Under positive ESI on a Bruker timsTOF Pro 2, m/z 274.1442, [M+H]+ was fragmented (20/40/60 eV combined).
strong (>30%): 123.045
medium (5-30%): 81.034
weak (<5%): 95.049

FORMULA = C16H19NO3
SMILES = CCCOc1ccccc1NC(=O)c1cc(C)oc1C
NAME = 2,5-dimethyl-N-(2-propoxyphenyl)furan-3-carboxamide
